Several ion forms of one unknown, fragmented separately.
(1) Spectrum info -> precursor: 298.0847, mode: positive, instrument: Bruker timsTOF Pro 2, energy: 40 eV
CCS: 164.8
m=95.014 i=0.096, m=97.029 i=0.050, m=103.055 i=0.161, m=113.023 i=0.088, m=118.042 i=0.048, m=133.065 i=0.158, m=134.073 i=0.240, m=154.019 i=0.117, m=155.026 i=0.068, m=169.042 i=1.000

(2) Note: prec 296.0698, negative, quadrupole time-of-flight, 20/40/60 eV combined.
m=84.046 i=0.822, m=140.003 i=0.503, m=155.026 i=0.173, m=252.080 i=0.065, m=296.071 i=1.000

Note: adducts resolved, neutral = 297.0774 from 298.0847 as [M+H]+, 297.0771 from 296.0698 as [M-H]-.
- What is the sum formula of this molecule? C14H16ClNO4
- Which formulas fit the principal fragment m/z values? from the [M-H]- precursor, 252.080 C13H15ClNO2-, 155.026 C8H8ClO-, 140.003 C7H5ClO-, 84.046 C4H6NO-
- Structure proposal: COc1ccc(CCNC(=O)C2(C(=O)O)CC2)c(Cl)c1
